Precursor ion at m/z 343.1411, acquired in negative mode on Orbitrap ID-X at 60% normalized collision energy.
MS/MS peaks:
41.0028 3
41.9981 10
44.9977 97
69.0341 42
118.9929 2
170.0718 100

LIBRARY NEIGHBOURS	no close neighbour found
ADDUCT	[M+HCOO]-
FORMULA	C16H18N4O2
DIAGNOSTIC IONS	41.9981 = cyanate
SMILES	NC(=O)C1(O)CCN(c2ccnc(-c3ccccc3)n2)CC1
